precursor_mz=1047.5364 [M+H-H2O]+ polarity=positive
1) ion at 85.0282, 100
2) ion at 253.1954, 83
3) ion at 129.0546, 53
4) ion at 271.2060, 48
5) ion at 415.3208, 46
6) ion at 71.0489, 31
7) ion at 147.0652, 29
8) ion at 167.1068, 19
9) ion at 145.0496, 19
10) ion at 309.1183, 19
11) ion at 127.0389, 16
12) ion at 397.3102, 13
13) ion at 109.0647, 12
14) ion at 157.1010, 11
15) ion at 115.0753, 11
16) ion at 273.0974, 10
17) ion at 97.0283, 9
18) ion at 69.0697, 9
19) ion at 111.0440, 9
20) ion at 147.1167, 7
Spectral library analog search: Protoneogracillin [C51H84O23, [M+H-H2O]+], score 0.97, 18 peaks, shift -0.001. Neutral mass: 1064.5403. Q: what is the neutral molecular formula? C51H84O23. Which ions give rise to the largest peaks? 273.0974 C12H17O7+, 147.0652 C6H11O4+, 145.0496 C6H9O4+, 129.0546 C6H9O3+, 127.0389 C6H7O3+, 97.0283 C5H5O2+, 85.0282 C4H5O2+, 71.0489 C4H7O+. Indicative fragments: 69.0697 = prenyl cation. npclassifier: Terpenoids / Steroids. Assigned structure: CC(CCC1(O)OC2CC3C4CC=C5CC(OC6OC(CO)C(OC7OC(CO)C(O)C(O)C7O)C(O)C6OC6OC(C)C(O)C(O)C6O)CCC5(C)C4CCC3(C)C2C1C)COC1OC(CO)C(O)C(O)C1O. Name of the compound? Protodeltonin. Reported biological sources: Balanites aegyptiaca, Trigonella foenum-graecum, among others. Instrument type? Orbitrap ID-X. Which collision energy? NCE 20/30/60 merged.
